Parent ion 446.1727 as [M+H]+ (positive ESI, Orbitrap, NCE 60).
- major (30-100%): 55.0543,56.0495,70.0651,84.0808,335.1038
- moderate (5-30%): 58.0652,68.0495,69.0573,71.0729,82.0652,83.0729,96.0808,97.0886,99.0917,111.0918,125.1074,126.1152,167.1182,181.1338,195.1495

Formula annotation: C20H26F3N3O3S. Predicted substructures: lactam; tertiary amine; sulfonamide; benzene ring; trifluoromethyl. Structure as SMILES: O=S(=O)(c1ccccc1C(F)(F)F)N1CCCN(C2CCN(CC3CC3)C2=O)CC1.
